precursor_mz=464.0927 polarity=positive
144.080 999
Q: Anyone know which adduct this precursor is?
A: [M+H]+
Q: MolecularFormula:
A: C20H21N3O6S2
Q: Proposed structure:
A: c1c(N2C(=O)CCS2(=O)=O)ccc(OC)c1S(=O)(=O)NCCc1c[nH]c2ccccc12
Q: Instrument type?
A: Orbitrap ID-X
Q: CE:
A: NCE 20
